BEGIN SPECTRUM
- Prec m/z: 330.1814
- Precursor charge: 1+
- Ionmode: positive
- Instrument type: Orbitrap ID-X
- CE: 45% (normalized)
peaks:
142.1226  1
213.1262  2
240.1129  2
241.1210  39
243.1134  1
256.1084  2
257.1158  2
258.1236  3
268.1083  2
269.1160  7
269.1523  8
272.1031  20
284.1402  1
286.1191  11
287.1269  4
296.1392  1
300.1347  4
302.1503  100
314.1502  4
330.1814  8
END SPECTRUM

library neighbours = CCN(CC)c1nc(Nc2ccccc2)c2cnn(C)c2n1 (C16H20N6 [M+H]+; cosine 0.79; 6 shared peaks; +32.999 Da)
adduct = [M+H]+
neutral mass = 329.1739
candidate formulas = C18H23N3O3 (+0.6 ppm), C13H24ClN7O (+3.2 ppm), C15H30ClF2NS (-4.3 ppm); 17 CHNOPSFCl formulas within 5 ppm
formula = C18H23N3O3
smiles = COc1cc(Nc2cc(C3CCC3)nc(C)n2)cc(OC)c1OC
